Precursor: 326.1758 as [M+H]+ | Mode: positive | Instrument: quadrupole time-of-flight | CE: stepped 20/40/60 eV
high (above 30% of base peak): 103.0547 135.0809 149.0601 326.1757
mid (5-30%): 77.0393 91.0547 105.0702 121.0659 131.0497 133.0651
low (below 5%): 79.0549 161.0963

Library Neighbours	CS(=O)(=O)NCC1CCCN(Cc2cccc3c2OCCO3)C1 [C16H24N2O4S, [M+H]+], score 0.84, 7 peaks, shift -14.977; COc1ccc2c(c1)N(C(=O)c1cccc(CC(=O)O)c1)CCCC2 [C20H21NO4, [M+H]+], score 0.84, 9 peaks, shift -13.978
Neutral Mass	325.1678
Candidate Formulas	C20H23NO3 (+2.2 ppm), C15H23F4NO2 (+6.2 ppm), C13H28NO6P (+9.5 ppm), C18H22F3NO (+9.8 ppm); 29 CHNOPSFCl formulas within 10 ppm
Formula	C20H23NO3
Diagnostic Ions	121.0659 = methoxybenzyl; 91.0547 = benzyl/tropylium; 77.0393 = phenyl
Smiles	COc1ccc2c(c1)N(C(=O)c1ccc(C)c(CO)c1)CCCC2
